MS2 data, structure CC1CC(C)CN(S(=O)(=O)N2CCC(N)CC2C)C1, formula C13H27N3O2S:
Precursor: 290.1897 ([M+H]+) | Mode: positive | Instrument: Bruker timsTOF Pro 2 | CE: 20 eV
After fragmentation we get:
> 30 %: m/z 114.1282 [C7H16N+] / 177.0701 [C6H13N2O2S+]
5–30 %: m/z 179.0663 / 273.1640 [C13H25N2O2S+] / 290.1903 [C13H28N3O2S+]
≤ 5 %: m/z 205.1010 [C8H17N2O2S+]
CCS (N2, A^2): 169.3
